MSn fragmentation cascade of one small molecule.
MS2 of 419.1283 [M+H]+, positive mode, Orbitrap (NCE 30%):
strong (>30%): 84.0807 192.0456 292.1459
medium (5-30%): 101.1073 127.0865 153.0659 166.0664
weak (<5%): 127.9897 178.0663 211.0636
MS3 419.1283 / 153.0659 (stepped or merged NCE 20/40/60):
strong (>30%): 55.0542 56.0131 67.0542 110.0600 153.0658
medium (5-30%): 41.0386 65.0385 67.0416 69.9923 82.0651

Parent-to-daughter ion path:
C20H21ClFN4O3+, minus C13H12ClFN2O gives C7H9N2O2+
- Elemental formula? C20H20ClFN4O3
- Known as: N-[1-(4-chloro-1H-pyrrole-2-carbonyl)piperidin-4-yl]-7-fluoro-4-methoxy-1H-indole-2-carboxamide
- Structure, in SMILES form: COc1ccc(F)c2[nH]c(C(=O)NC3CCN(C(=O)c4cc(Cl)c[nH]4)CC3)cc12
